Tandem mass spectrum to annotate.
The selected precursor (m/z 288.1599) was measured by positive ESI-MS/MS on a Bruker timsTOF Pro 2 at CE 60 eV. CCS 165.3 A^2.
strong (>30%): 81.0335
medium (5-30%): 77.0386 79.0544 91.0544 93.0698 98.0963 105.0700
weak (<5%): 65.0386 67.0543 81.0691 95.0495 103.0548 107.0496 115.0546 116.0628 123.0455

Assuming [M+H]+, subtracting the adduct gives 288.1599 - 1.0073 = 287.1526 Da for the neutral.
Accurate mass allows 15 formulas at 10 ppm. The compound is C17H21NO3 (+1.7 ppm, 8 rings plus double bonds).
Explained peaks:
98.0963 C6H12N+, loss of C11H10O3
91.0544 C7H7+, loss of C10H15NO3
81.0335 C5H5O+, loss of C12H17NO2
79.0544 C6H7+, loss of C11H15NO3
77.0386 C6H5+, loss of C11H17NO3
Substructures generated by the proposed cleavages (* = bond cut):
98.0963 *C1CC(C)CCN1*
81.0335 *Cc1ccco1
Result: 3-(furan-2-yl)-1-[2-(furan-2-yl)-4-methylpiperidin-1-yl]propan-1-one | C17H21NO3 | CC1CCN(C(=O)CCc2ccco2)C(c2ccco2)C1
